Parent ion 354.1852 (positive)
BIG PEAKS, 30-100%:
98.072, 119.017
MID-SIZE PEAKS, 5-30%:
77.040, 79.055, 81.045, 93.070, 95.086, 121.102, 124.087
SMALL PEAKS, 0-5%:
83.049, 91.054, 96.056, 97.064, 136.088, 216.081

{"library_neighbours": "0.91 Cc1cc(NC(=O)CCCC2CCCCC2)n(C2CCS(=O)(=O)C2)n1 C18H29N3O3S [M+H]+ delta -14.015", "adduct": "[M+H]+", "formula": "C17H27N3O3S", "fragments": "124.087 C6H10N3+, 121.102 C9H13+, 119.017 C4H7O2S+, 98.072 C4H8N3+, 93.070 C7H9+, 81.045 C4H5N2+, 79.055 C6H7+, 77.040 C6H5+", "groups": "amide; sulfone; pyrazole", "smiles": "Cc1cc(NC(=O)CCC2CCCCC2)n(C2CCS(=O)(=O)C2)n1", "name": "3-cyclohexyl-N-[1-(1,1-dioxo-1lambda6-thiolan-3-yl)-3-methyl-1H-pyrazol-5-yl]propanamide", "instrument": "Bruker timsTOF Pro 2", "collision_energy": "60 eV", "ccs": "189.8"}
